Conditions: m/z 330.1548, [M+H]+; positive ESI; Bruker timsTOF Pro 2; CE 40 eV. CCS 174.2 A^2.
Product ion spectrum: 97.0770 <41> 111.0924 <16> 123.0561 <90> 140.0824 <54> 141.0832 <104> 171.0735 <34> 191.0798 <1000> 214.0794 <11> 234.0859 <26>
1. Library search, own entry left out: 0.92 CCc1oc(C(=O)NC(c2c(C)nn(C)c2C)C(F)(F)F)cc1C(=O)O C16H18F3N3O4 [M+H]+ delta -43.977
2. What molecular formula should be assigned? C14H18F3N5O
3. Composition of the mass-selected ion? C14H19F3N5O+
4. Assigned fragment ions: 191.0798 C8H10F3N2+; 140.0824 C6H10N3O+; 123.0561 C6H7N2O+; 97.0770 C5H9N2+
5. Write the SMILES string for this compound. Cc1cnn(C)c1C(=O)NC(c1c(C)nn(C)c1C)C(F)(F)F
